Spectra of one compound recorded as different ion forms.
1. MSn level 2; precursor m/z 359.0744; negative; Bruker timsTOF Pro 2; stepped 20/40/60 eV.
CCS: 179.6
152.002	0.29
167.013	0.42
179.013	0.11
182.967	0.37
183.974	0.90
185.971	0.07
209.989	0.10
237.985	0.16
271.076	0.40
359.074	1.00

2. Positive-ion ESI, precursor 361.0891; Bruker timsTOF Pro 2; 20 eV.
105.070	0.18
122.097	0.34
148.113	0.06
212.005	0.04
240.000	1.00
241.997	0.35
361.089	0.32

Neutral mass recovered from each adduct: 360.0817 from 359.0744 as [M-H]-, 360.0818 from 361.0891 as [M+H]+.
Formula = C17H17ClN4OS
Fragments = from the [M+H]+ precursor, 240.000 C9H7ClN3OS+; 212.005 C8H7ClN3S+; 148.113 C10H14N+; 122.097 C8H12N+; 105.070 C8H9+
Smiles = CC(Sc1nc2cc(Cl)cnc2[nH]1)C(=O)NCCc1ccccc1
